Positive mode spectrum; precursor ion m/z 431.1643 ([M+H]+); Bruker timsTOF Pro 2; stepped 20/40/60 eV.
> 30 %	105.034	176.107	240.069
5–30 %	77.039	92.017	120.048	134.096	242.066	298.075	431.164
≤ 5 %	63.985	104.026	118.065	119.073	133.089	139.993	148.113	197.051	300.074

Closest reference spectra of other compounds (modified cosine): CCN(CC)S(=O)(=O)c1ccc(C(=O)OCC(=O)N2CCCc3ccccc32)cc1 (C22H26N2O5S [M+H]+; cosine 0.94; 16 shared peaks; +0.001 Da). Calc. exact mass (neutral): 430.1562. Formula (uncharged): C22H26N2O5S. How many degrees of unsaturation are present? 11. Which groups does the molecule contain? ester, amide, sulfonamide, benzene ring. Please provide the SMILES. CCN(CC)S(=O)(=O)c1ccc(C(=O)OCC(=O)N2c3ccccc3CC2C)cc1.
